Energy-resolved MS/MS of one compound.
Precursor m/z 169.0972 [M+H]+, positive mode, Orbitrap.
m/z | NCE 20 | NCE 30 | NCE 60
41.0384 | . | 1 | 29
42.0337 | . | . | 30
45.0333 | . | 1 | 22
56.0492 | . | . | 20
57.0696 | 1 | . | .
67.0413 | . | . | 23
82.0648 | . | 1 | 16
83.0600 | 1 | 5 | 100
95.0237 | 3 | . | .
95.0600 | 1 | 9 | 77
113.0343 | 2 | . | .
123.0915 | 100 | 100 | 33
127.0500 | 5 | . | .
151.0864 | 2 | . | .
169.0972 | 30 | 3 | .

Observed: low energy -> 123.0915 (C7H11N2+) base peak; high energy -> 83.0600 (C4H7N2+) base peak.
- Product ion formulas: 123.0915 C7H11N2+, 95.0600 C5H7N2+, 83.0600 C4H7N2+, 45.0333 C2H5O+, 41.0384 C3H5+
- Which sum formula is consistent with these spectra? C8H12N2O2
- Structure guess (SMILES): C(CC)(C(=O)O)n1nccc1C
